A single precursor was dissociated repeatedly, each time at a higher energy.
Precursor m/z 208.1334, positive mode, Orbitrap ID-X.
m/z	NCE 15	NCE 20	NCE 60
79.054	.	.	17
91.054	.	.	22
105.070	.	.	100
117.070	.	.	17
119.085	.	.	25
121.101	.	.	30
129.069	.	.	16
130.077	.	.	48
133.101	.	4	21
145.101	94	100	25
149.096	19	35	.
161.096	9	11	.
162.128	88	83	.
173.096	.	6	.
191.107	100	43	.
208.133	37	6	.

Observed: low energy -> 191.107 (C12H15O2+) base peak; high energy -> 105.070 (C8H9+) base peak.
Q: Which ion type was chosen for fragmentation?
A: [M+H]+
Q: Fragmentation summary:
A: 191.107 C12H15O2+, 162.128 C11H16N+, 161.096 C11H13O+, 149.096 C10H13O+, 145.101 C11H13+, 133.101 C10H13+, 130.077 C10H10+, 129.069 C10H9+
Q: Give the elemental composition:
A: C12H17NO2
Q: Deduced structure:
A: Cc1cc(C)c(CC(N)C(=O)O)c(C)c1
Q: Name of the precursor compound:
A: 2-Amino-3-(2,4,6-trimethylphenyl)propanoic acid
Q: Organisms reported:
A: Mus musculus
